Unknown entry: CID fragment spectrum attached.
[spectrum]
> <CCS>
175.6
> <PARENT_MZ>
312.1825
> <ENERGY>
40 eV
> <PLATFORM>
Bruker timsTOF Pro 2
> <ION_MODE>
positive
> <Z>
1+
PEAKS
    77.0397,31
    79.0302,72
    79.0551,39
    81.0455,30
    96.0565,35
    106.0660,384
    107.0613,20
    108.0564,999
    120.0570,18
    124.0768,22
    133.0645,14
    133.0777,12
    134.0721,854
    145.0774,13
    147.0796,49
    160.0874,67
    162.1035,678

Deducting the [M+H]+ adduct from the precursor gives 312.1825 - 1.0073 = 311.1752 Da.
Q: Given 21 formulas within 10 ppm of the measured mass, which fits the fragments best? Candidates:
C14H22FN5O2 -1.7 ppm, 100%
C17H21N5O +2.0 ppm, 100%
C15H26N3O2P -3.3 ppm, 100%
Result: C17H21N5O (+2.0 ppm, RDBE 10). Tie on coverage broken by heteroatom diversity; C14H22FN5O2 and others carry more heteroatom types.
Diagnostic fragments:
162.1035 C9H12N3+, loss of C8H10N2O
160.0874 C9H10N3+, loss of C8H12N2O
134.0721 C7H8N3+, loss of C10H14N2O
108.0564 C5H6N3+, loss of C12H16N2O
106.0660 C7H8N+, loss of C10H14N4O
96.0565 C4H6N3+, loss of C13H16N2O
79.0302 C4H3N2+, loss of C13H19N3O
Everything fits 3,5-dimethyl-N-[1-(pyrimidin-2-yl)piperidin-4-yl]pyridine-2-carboxamide, C17H21N5O, SMILES Cc1cnc(C(=O)NC2CCN(c3ncccn3)CC2)c(C)c1.
Other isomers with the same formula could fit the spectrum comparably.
